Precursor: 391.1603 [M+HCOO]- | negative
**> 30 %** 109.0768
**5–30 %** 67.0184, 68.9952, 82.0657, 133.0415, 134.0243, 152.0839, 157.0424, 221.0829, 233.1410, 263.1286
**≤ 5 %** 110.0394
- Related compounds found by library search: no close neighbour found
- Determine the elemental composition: C15H21F3N4O2
- Main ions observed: 233.1410 C12H17N4O-, 109.0768 C6H9N2-, 82.0657 C5H8N-, 68.9952 CF3-, 67.0184 C4H3O-
- Any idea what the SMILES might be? CCCn1cc(C(=O)NC2CCC(C(F)(F)F)N(C(C)=O)C2)cn1
- Instrument: Bruker timsTOF Pro 2
- Energy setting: 60 eV
- CCS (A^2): 189.8
